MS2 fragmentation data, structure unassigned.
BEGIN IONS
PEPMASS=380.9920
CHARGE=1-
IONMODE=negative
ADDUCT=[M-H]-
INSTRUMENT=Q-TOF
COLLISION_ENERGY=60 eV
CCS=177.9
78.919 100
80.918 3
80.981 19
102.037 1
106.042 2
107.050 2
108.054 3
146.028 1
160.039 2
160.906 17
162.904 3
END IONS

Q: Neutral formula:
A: C15H15BrN2O3S
Q: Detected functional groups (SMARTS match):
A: amide; methoxy; benzene ring; thiophene; aryl bromide
Q: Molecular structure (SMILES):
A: COc1cccc(CNC(=O)CNC(=O)c2ccc(Br)s2)c1
